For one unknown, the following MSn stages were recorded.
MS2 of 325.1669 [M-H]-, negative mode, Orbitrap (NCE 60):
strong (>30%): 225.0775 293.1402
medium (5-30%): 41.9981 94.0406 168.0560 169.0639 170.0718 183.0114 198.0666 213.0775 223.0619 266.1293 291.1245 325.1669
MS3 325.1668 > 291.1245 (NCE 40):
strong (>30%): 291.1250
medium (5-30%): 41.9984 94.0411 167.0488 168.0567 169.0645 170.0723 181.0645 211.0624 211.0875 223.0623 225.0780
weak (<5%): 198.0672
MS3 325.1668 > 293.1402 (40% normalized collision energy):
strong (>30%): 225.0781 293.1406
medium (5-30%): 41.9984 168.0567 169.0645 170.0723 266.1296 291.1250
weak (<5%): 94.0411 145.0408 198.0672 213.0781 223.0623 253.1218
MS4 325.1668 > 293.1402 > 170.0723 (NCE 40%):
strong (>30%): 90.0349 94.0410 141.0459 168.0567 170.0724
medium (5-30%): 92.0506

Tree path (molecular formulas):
C18H21N4O2- -(CH6O)-> C17H15N4O-
C18H21N4O2- -(CH4O)-> C17H17N4O- -(C7H9NO)-> C10H8N3-
formula: C18H22N4O2
smiles: O=C(c1cccc(Nc2cnccn2)c1)N1CCC(C)(OC)CC1
